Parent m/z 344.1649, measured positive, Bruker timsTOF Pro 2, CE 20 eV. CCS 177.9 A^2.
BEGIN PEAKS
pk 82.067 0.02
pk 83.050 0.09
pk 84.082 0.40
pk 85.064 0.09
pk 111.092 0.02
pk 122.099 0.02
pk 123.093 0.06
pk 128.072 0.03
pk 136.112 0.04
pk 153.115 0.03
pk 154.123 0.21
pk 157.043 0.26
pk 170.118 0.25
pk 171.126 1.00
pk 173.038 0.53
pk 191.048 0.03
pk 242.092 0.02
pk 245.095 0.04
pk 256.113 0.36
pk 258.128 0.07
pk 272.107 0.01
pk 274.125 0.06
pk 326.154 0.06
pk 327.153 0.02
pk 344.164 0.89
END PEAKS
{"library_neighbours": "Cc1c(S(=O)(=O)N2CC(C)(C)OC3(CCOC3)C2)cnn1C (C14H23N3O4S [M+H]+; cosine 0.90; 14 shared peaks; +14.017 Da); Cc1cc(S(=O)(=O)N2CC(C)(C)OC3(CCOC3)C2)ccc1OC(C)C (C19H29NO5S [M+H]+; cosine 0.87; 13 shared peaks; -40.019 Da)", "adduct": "[M+H]+", "formula": "C15H25N3O4S", "name": "7,7-dimethyl-9-[(1,3,5-trimethyl-1H-pyrazol-4-yl)sulfonyl]-2,6-dioxa-9-azaspiro[4.5]decane", "smiles": "Cc1nn(C)c(C)c1S(=O)(=O)N1CC(C)(C)OC2(CCOC2)C1"}
